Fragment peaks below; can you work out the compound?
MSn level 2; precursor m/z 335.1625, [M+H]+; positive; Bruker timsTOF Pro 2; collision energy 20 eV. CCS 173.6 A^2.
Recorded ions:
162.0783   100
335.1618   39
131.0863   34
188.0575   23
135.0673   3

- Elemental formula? C18H18N6O
- Which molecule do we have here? 3-[(4-cyclopropylphenyl)methyl]-1-[2-(1H-1,2,4-triazol-1-yl)pyridin-3-yl]urea
- What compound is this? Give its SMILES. n1cncn1-c1ncccc1NC(=O)NCc1ccc(C2CC2)cc1
